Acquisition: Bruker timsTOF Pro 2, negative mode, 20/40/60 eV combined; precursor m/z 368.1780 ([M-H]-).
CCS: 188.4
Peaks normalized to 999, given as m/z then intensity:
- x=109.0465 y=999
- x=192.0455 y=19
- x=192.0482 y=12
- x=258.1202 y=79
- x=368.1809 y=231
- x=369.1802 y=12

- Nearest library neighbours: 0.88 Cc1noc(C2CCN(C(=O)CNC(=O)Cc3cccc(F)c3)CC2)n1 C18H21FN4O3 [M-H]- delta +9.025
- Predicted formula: C21H24FN3O2
- Functional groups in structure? amide, tertiary amine, benzene ring, piperazine, aryl fluoride
- Structure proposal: CN1CCN(C(=O)CNC(=O)Cc2cccc(F)c2)C(c2ccccc2)C1
- Which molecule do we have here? 2-(3-fluorophenyl)-N-[2-(4-methyl-2-phenylpiperazin-1-yl)-2-oxoethyl]acetamide
